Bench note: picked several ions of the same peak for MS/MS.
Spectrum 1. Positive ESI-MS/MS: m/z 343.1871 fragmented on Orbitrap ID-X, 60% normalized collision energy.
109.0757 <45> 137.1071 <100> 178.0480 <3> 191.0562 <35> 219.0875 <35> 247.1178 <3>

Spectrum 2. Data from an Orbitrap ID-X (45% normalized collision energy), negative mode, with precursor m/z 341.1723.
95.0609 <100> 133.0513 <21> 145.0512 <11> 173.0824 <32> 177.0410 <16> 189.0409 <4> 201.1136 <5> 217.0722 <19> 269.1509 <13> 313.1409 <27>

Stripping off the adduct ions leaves 342.1798 from 343.1871 as [M+H]+, 342.1796 from 341.1723 as [M-H]-.
- So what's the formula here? C17H22N6O2
- Peak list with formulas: from the [M-H]- precursor, 313.1409 C15H17N6O2-; 217.0722 C10H9N4O2-; 173.0824 C9H9N4-; 133.0513 C6H5N4-; 95.0609 C5H7N2-
- Annotation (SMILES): CCn1c(NCCCn2nc(C)cc2C)nc2cc(C(=O)O)cnc21
